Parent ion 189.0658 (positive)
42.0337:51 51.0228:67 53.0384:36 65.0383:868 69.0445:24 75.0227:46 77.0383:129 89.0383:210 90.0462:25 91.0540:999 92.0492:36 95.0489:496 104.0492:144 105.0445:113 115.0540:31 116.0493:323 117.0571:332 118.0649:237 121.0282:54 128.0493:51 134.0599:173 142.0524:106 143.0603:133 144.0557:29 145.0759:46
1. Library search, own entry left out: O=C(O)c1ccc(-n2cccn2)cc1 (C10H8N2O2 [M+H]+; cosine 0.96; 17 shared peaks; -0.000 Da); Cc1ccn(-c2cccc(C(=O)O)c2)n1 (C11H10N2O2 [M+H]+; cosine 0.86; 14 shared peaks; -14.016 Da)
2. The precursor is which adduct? [M+H]+
3. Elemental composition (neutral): C10H8N2O2
4. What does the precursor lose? CO2 (carbon dioxide) to 145.0759, CH2O2 (formic acid (or H2O + CO)) to 143.0603
5. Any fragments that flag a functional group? 77.0383 = phenyl
6. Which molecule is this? 3-(1H-pyrazol-1-yl)benzoic acid
7. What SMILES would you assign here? OC(=O)c1cccc(-n2cccn2)c1
8. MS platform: Orbitrap ID-X
9. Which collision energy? NCE 60
